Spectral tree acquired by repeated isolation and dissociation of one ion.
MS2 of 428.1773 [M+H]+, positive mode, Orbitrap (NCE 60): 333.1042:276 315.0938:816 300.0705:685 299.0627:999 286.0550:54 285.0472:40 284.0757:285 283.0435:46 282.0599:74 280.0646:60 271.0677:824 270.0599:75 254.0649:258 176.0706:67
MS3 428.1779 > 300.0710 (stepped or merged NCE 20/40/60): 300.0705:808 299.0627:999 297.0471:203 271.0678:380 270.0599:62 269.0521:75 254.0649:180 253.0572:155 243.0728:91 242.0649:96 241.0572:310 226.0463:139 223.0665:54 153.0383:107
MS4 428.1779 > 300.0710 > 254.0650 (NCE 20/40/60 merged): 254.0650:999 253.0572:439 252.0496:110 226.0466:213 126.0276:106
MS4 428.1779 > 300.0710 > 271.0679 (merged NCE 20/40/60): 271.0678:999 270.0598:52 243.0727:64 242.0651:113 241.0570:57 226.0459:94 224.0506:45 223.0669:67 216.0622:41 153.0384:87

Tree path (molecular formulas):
C23H24F2N3O3+ -(C7H14NO)-> C16H10F2N2O2+ -(CH2O2)-> C15H8F2N2+
C23H24F2N3O3+ -(C7H14NO)-> C16H10F2N2O2+ -(CHO)-> C15H9F2N2O+
So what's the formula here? C23H23F2N3O3. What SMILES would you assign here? COc1cc2nc(C(=O)N3CCCCC3)cc(Nc3ccc(F)c(F)c3)c2cc1OC. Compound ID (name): N-(3,4-DIFLUOROPHENYL)-6,7-DIMETHOXY-2-(PIPERIDINE-1-CARBONYL)QUINOLIN-4-AMINE.
